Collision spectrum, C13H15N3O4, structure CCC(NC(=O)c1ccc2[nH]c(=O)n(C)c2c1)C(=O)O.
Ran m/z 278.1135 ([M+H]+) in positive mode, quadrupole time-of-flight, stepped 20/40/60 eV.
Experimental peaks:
s, above 30% of base peak: 148.0641 [C8H8N2O+], 232.1098 [C12H14N3O2+], 278.1138 [C13H16N3O4+]
m, 5-30%: 93.0537, 94.0646, 119.0615 [C7H7N2+], 122.0737, 146.0799, 147.0557 [C8H7N2O+], 175.0496 [C9H7N2O2+], 192.0796 [C9H10N3O2+], 193.0797, 234.1223
w, below 5%: 93.0582, 103.0425, 133.0765 [C8H9N2+], 150.0663 [C7H8N3O+], 161.0365 [C8H5N2O2+], 203.0710
